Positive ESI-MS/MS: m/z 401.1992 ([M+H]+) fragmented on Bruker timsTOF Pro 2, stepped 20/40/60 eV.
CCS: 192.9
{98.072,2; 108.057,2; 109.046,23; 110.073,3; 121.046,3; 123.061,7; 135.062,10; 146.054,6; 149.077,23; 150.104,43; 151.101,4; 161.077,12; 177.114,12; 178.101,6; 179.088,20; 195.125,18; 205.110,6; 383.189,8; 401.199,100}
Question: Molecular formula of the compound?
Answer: C21H25FN4O3
Question: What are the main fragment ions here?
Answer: 179.088 C11H12FO+, 149.077 C10H10F+, 109.046 C7H6F+
Question: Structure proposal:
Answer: Cn1ccc(N2CCCC(NC(=O)C3(c4cccc(F)c4)CCOCC3)C2=O)n1
